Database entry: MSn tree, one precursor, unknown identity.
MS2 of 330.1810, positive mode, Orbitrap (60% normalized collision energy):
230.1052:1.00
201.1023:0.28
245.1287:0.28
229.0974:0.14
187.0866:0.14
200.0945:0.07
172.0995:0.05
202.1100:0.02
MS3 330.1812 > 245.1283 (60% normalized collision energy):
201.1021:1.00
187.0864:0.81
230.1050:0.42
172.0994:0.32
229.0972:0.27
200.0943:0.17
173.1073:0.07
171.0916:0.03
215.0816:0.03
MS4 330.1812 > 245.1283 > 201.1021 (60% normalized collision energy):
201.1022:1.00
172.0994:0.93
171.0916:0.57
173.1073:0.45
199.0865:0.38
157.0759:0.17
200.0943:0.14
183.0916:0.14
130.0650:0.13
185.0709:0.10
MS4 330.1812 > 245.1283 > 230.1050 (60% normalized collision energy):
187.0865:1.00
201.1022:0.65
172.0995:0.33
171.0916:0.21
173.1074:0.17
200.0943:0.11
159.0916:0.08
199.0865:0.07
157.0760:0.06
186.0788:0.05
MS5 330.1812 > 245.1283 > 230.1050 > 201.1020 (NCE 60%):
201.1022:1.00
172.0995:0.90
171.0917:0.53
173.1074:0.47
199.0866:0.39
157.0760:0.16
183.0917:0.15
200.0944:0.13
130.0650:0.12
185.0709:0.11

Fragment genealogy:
C18H24N3O3+ -(C4H7NO)-> C14H17N2O2+ -(C2H4O)-> C12H13N2O+
C18H24N3O3+ -(C4H7NO)-> C14H17N2O2+ -(CH3)-> C13H14N2O2+ -(CHO)-> C12H13N2O+
Q: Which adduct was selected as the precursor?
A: [M+H]+
Q: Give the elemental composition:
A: C18H23N3O3
Q: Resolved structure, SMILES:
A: COc1cc(OC)c2nc(C)c3c(c2c1)CN(C(=O)NC(C)C)C3
